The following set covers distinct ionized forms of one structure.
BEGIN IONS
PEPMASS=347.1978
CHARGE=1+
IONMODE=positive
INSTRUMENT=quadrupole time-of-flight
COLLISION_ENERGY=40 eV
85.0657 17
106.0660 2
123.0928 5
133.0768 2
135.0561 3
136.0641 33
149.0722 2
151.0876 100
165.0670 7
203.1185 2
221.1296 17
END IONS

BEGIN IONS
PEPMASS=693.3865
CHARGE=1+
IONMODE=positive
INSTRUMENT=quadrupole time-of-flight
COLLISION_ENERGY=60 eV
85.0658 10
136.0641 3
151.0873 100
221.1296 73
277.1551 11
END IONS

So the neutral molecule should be 346.1905 from 347.1978 as [M+H]+; 346.1896 from 693.3865 as [2M+H]+.
FORMULA: C19H26N2O4
FRAGMENTS: from the [2M+H]+ precursor, 277.1551 C15H21N2O3+; 221.1296 C12H17N2O2+; 151.0873 C8H11N2O+; 136.0641 C7H8N2O+; 85.0658 C5H9O+
SMILES: c1(NC(=O)CC2CCCCO2)ccc2c(c1)N(C)C(=O)C(C)(C)CO2
